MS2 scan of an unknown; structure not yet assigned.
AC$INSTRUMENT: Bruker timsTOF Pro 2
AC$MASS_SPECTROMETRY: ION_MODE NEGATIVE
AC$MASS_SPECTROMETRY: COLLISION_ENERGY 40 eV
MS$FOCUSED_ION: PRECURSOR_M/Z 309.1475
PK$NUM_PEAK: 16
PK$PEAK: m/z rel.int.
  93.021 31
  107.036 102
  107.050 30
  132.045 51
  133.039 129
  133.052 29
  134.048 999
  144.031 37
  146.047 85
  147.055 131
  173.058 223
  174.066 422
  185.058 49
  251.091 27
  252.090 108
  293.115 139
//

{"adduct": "[M-H]-", "precursor_ion": "C16H17N6O-", "formula": "C16H18N6O", "rdbe": "11", "groups": "methoxy; aniline nitrogen; benzene ring; pyrazole; pyrimidine", "smiles": "COc1ccc(CNc2ncnc(-n3cccn3)c2N)cc1C"}
